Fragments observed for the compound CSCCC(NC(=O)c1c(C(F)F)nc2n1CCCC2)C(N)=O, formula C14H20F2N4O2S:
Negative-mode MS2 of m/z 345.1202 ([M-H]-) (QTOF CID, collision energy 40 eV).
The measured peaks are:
(97.041, 0.08) (C4H5N2O-) / (98.012, 0.12) (C3H2N2O2-) / (98.024, 0.04) (C4H4NO2-) / (99.020, 1.00) (C3H3N2O2-) / (125.036, 0.46) (C5H5N2O2-) / (131.061, 0.05) (C8H7N2-) / (151.068, 0.94) (C8H8FN2-) / (171.074, 0.32) (C8H9F2N2-) / (173.039, 0.57) (C6H9N2O2S-)
Collision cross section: 181.4
